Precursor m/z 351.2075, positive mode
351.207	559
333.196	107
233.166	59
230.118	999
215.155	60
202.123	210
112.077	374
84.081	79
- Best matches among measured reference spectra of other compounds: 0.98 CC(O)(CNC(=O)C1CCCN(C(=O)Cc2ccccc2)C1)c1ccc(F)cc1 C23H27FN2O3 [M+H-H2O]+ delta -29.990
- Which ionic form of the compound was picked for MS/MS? [M+H]+
- Possible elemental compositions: C9H25F3N8O3 (+0.1 ppm), C22H26N2O2 (+2.3 ppm), C17H27ClN6 (+4.7 ppm), C17H24F2N6 (-8.1 ppm), C18H22N8 (+9.9 ppm); 33 CHNOPSFCl formulas within 10 ppm
- Which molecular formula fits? C22H26N2O2
- Signature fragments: 84.081 = tetrahydropyridinium (piperidine type)
- State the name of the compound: N-(2,5-dimethylphenyl)-1-(2-phenylacetyl)piperidine-3-carboxamide
- Give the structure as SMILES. Cc1ccc(C)c(NC(=O)C2CCCN(C(=O)Cc3ccccc3)C2)c1
- Which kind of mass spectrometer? Bruker timsTOF Pro 2
- CE: 20 eV
- Collision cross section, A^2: 184.7
